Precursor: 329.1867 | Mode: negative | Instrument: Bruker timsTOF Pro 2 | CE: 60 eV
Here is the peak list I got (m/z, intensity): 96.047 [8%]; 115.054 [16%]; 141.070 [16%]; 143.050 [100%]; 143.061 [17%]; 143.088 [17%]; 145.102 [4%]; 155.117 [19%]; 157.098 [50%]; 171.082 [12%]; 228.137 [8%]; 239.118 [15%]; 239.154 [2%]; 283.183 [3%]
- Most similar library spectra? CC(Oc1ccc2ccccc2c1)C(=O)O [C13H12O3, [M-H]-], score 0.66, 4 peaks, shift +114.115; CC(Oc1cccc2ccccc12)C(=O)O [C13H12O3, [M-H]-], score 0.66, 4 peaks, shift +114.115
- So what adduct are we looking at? [M-H]-
- Neutral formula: C19H26N2O3
- What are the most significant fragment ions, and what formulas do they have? 239.118 C15H15N2O-, 171.082 C12H11O-, 157.098 C7H13N2O2-, 155.117 C8H15N2O-, 143.088 C11H11-, 143.050 C10H7O-, 141.070 C11H9-, 115.054 C9H7-
- Best-matching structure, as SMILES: O=C(O)CN1CCC(NC(=O)CC2CCCc3ccccc32)CC1
